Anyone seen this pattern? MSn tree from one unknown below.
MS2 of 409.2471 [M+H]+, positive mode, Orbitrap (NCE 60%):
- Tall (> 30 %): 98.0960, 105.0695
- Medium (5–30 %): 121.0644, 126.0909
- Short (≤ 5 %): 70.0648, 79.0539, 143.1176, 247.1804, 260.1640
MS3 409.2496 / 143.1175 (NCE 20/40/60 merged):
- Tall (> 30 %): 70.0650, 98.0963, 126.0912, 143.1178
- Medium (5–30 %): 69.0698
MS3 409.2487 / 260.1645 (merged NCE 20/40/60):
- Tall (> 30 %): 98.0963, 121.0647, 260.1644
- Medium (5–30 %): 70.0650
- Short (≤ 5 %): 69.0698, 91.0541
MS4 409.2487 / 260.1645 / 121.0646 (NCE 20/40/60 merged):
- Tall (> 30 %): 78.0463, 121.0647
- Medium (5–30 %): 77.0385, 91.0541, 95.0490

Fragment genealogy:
C25H33N2O3+, minus C18H18O2 gives C7H15N2O+
C25H33N2O3+, minus C9H11NO gives C16H22NO2+, minus C8H13NO gives C8H9O+
Elemental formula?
C25H32N2O3
Output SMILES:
O=C(NCc1ccccc1C)C1(C)CCCN(C(=O)CCc2ccc(OC)cc2)C1
What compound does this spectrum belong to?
1-[3-(4-METHOXYPHENYL)PROPANOYL]-3-METHYL-N-[(2-METHYLPHENYL)METHYL]PIPERIDINE-3-CARBOXAMIDE
